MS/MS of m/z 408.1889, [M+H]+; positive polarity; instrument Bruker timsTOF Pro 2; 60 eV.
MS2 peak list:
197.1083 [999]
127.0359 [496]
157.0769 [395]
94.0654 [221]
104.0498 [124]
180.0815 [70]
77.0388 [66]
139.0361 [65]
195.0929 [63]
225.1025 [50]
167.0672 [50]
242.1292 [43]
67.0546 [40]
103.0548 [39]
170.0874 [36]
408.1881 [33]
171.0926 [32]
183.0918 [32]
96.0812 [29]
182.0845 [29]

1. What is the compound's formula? C24H23F2N3O
2. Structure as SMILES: O=C(NCC1(c2c(F)cccc2F)CC1)C1CCn2c(cnc2-c2ccccc2)C1
